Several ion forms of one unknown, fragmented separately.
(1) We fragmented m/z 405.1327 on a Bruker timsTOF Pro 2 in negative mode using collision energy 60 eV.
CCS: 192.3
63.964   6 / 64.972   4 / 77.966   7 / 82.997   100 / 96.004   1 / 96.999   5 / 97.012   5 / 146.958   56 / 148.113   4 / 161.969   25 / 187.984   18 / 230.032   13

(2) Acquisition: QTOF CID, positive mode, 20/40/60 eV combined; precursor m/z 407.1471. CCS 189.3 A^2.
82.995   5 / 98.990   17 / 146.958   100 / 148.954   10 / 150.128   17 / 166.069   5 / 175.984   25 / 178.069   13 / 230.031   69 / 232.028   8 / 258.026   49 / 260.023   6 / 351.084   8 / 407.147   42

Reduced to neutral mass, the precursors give 406.1400 from 405.1327 as [M-H]-; 406.1398 from 407.1471 as [M+H]+.
1. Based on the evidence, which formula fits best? C20H26N2O3S2
2. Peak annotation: from the [M+H]+ precursor, 258.026 C10H12NO3S2+; 230.031 C9H12NO2S2+; 175.984 C5H6NO2S2+; 150.128 C10H16N+; 146.958 C4H3O2S2+
3. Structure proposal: CCC(C)c1ccccc1NC(=O)C1CCCN(S(=O)(=O)c2cccs2)C1
